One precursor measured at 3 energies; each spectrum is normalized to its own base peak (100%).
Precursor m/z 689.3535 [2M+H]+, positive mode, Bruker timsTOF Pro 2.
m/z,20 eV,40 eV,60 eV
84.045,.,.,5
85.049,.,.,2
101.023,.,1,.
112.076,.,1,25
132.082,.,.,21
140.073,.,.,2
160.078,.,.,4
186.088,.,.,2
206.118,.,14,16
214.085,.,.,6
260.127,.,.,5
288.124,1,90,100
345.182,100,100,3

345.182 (C19H25N2O4+) is most intense at low collision energy but is overtaken by 288.124 (C16H18NO4+) at high collision energy.
Q: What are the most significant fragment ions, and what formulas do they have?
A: 345.182 C19H25N2O4+; 288.124 C16H18NO4+; 206.118 C12H16NO2+; 132.082 C9H10N+; 112.076 C6H10NO+
Q: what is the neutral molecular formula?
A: C19H24N2O4
Q: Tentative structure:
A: CCOC(=O)C1CCN(C(=O)C2CC(=O)N(CC)C2)c2ccccc21
Q: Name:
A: ethyl 1-(1-ethyl-5-oxopyrrolidine-3-carbonyl)-1,2,3,4-tetrahydroquinoline-4-carboxylate
